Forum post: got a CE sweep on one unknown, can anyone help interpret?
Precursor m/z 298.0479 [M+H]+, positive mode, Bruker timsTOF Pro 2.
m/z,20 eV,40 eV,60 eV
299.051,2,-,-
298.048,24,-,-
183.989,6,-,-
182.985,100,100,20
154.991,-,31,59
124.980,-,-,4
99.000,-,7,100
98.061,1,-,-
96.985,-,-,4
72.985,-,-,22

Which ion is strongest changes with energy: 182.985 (C8H4ClO3+) at the low end, 99.000 (C5H4Cl+) at the high end.
Annotated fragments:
182.985 C8H4ClO3+; 154.991 C7H4ClO2+; 99.000 C5H4Cl+
What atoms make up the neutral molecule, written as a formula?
C13H12ClNO5
Name:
1-(7-chloro-1,3-dioxaindane-5-carbonyl)pyrrolidine-3-carboxylic acid
Structure, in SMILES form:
O=C(O)C1CCN(C(=O)c2cc(Cl)c3c(c2)OCO3)C1
